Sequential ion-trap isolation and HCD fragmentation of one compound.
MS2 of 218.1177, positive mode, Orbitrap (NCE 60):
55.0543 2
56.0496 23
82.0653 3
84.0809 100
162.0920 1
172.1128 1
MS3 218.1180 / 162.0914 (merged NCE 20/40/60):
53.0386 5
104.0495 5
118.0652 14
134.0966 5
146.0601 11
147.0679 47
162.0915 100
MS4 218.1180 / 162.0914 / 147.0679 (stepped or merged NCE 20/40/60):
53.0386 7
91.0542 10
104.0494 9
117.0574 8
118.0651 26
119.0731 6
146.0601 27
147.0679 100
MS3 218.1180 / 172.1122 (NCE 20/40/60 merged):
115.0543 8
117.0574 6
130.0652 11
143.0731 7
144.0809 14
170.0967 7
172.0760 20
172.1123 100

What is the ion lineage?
C13H16NO2+, minus C3H4O gives C10H12NO+, minus CH3 gives C9H9NO+
C13H16NO2+, minus CH2O2 gives C12H14N+
1. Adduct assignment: [M+H]+
2. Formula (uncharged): C13H15NO2
3. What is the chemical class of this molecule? Indolizidines
4. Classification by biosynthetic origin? Alkaloids; Lysine alkaloids
5. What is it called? Securinine
6. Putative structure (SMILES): O=C1C=C2C=CC3CC2(O1)C1CCCCN31
